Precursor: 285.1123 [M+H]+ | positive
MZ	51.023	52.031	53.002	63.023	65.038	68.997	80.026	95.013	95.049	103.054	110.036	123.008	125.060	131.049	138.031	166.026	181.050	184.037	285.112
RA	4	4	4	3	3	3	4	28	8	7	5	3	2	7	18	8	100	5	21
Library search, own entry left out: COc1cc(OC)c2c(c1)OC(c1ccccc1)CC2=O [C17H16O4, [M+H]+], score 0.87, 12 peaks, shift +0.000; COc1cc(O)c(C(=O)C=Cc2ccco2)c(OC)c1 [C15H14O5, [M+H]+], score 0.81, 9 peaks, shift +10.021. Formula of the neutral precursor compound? C17H16O4. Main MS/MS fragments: 181.050 C9H9O4+, 138.031 C7H6O3+, 95.049 C6H7O+. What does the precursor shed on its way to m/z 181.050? C8H8. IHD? 10. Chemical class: Linear 1,3-diarylpropanoids / Chalcones and dihydrochalcones. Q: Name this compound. Flavokawain b. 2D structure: COc1cc(O)c(C(=O)C=Cc2ccccc2)c(OC)c1. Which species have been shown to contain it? Piper methysticum, Piper majusculum, Persicaria ferruginea, among others. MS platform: Orbitrap ID-X, MSn scans merged into one pseudo-MS2. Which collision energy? merged NCE 20/30/40/60.
